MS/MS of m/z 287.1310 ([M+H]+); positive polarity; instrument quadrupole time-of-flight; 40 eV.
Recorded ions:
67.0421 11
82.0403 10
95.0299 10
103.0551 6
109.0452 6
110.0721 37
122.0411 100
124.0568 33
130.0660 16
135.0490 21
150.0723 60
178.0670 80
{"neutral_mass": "286.1230", "precursor_ion": "C15H16FN4O+", "fragments": "178.0670 C10H9FNO+, 150.0723 C9H9FN+, 135.0490 C8H6FN+, 124.0568 C7H7FN+, 122.0411 C7H5FN+, 95.0299 C6H4F+, 82.0403 C3H4N3+, 67.0421 C4H5N+", "formula": "C15H15FN4O", "smiles": "O=C1C(n2cc(C3CC3)nn2)CCN1c1ccccc1F"}
